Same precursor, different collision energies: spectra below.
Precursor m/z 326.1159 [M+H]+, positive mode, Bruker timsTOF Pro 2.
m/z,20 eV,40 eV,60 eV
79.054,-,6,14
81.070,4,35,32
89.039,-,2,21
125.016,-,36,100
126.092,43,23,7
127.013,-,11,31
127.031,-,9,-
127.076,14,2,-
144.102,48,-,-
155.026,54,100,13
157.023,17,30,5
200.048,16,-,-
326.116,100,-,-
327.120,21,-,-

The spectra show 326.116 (C16H21ClNO4+) as the strongest signal at low energy, with 125.016 (C7H6Cl+) taking its place at high energy.
{"fragments": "200.048 C9H11ClNO2+, 155.026 C8H8ClO+, 144.102 C7H14NO2+, 127.076 C7H11O2+, 126.092 C7H12NO+, 125.016 C7H6Cl+, 89.039 C7H5+, 81.070 C6H9+", "formula": "C16H20ClNO4", "name": "4-[2-(5-chloro-2-methoxyphenyl)acetamido]cyclohexane-1-carboxylic acid", "smiles": "OC(=O)C1CCC(NC(=O)Cc2cc(Cl)ccc2OC)CC1"}
